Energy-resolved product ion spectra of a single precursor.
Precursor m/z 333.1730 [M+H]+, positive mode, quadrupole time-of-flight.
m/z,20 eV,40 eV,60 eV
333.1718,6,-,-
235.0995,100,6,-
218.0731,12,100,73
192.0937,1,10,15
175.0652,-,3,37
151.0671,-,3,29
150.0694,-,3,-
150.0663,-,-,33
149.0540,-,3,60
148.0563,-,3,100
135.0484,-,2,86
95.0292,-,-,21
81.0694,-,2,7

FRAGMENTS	235.0995 C11H12FN4O+; 218.0731 C11H9FN3O+; 192.0937 C10H11FN3+; 175.0652 C10H8FN2+; 150.0663 C7H8N3O+; 95.0292 C6H4F+
FORMULA	C17H21FN4O2
SMILES	Cc1cc(NC(=O)NC2(C)CCOCC2)nn1-c1cccc(F)c1
NAME	3-[1-(3-fluorophenyl)-5-methyl-1H-pyrazol-3-yl]-1-(4-methyloxan-4-yl)urea
